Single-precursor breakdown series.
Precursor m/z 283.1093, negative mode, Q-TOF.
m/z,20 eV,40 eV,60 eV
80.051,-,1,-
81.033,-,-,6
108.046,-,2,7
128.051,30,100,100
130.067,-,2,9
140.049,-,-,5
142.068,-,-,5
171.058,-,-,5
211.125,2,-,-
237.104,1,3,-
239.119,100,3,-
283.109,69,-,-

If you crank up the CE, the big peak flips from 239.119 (C15H15N2O-) to 128.051 (C9H6N-).
Selected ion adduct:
[M-H]-
Deduce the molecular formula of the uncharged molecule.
C16H16N2O3
Any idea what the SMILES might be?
O=C(NC1(C(=O)O)CCCC1)c1ccc2ncccc2c1
